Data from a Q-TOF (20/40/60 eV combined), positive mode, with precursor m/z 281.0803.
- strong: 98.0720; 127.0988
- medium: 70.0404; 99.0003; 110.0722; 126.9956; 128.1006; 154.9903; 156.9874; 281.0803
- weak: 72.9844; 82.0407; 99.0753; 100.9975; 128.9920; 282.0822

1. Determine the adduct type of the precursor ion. [M+H]+
2. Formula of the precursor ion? C12H14ClN4O2+
3. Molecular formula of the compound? C12H13ClN4O2
4. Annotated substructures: amide, phenol, benzene ring, aryl chloride
5. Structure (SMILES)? CCn1cnnc1CNC(=O)c1cc(Cl)ccc1O
6. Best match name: 5-chloro-N-[(4-ethyl-4H-1,2,4-triazol-3-yl)methyl]-2-hydroxybenzamide
